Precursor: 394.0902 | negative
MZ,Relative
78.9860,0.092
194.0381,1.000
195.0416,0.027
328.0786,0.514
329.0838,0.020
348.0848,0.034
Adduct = [M+HCOO]-
Formula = C15H21ClFNO3S
Precursor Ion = C16H22ClFNO5S-
Fragments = 348.0848 C15H20ClFNO3S-; 194.0381 C10H9ClNO-; 78.9860 CH3O2S-
Smiles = CC(CCS(C)(=O)=O)NC(=O)C(C)(C)c1ccc(Cl)cc1F
Name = 2-(4-chloro-2-fluorophenyl)-N-(4-methanesulfonylbutan-2-yl)-2-methylpropanamide
Instrument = Bruker timsTOF Pro 2
Collision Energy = 20 eV
Ccs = 183.3
